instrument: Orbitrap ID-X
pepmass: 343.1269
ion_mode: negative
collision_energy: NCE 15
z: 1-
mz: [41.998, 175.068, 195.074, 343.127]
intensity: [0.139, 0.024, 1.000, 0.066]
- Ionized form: [M-H]-
- Which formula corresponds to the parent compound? C16H19F3N2O3
- Identify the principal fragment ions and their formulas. 41.998 CNO-
- Molecular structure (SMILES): O=C(O)C(CNC(=O)N1CCC(C(F)(F)F)CC1)c1ccccc1
